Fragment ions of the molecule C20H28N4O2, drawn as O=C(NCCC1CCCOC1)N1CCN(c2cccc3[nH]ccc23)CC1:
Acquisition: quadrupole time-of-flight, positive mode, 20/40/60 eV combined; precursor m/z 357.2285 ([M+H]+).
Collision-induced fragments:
- Strong (above 30% of base peak): 202.1342
- Medium (5-30%): 130.0655, 157.0764, 158.0836, 159.0921
- Weak (below 5%): 117.0577, 156.0704, 185.1074, 228.1136
CCS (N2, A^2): 185.6
